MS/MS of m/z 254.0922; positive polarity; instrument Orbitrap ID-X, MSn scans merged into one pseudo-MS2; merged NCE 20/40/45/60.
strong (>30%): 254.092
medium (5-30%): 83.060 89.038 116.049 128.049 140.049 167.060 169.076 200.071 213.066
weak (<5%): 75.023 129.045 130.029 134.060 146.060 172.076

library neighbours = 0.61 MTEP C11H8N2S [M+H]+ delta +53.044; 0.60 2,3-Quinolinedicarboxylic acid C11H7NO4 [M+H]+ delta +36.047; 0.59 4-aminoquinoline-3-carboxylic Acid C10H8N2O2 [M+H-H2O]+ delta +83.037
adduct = [M+H]+
formula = C14H11N3O2
fragments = 140.049 C10H6N+, 128.049 C9H6N+, 83.060 C4H7N2+
smiles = Cc1nccn1-c1cc(C(=O)O)c2ccccc2n1
